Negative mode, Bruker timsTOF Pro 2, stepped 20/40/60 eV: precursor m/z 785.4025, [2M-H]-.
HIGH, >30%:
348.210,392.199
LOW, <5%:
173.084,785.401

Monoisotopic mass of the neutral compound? 393.2052
Q: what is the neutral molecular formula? C23H27N3O3
Canonical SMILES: c1c(C)cccc1N1CCN(Cc2ccc(NC(=O)C3CC3C(=O)O)cc2)CC1
